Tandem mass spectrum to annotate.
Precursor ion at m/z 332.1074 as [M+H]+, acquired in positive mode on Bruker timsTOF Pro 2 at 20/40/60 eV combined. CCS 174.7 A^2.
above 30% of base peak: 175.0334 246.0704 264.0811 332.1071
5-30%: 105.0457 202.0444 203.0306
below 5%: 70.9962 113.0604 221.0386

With [M+H]+ as the ion type, we get M = 332.1074 - 1.0073 = 331.1001.
Against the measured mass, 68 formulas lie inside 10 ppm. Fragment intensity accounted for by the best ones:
C9H23ClN5O2PS +0.8 ppm, 100%
C14H22NO4PS -1.8 ppm, 100%
C15H22ClNO3S -2.3 ppm, 100%
C16H17N3O3S +3.2 ppm, 100%
Candidate C16H17N3O3S preferred (+3.2 ppm, RDBE 10); candidates such as C14H22NO4PS achieve the same coverage only with more heteroatom kinds.
Key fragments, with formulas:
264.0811 C12H14N3O2S+, loss of C4H4O
246.0704 C12H12N3OS+, loss of C4H6O2
202.0444 C10H8N3S+, loss of C6H10O3
175.0334 C9H7N2S+, loss of C7H11NO3
Substructures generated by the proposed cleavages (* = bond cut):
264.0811 *OCCNC(=O)Cc1csc(-c2ccccn2)n1
246.0704 *CCNC(=O)Cc1csc(-c2ccccn2)n1
175.0334 *Cc1csc(-c2ccccn2)n1
These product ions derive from O=C(Cc1csc(-c2ccccn2)n1)NCCOC(=O)C1CC1, molecular formula C16H17N3O3S.
